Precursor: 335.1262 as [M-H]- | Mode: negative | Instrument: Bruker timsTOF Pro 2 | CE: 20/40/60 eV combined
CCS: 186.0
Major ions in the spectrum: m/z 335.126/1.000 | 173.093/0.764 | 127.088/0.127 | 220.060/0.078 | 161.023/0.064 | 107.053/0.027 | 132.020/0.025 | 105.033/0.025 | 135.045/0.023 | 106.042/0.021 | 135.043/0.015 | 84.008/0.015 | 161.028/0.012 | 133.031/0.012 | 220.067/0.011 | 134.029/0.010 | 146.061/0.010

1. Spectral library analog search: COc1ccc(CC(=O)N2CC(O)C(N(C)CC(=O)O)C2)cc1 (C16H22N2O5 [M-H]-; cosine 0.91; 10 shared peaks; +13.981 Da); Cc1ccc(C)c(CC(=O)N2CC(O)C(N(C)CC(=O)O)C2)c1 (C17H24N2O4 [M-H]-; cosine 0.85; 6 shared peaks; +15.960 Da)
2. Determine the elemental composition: C16H20N2O6
3. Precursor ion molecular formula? C16H19N2O6-
4. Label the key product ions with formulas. 173.093 C7H13N2O3-; 161.023 C9H5O3-; 127.088 C6H11N2O-
5. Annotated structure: CN(CC(=O)O)C1CN(C(=O)Cc2ccc3c(c2)OCO3)CC1O
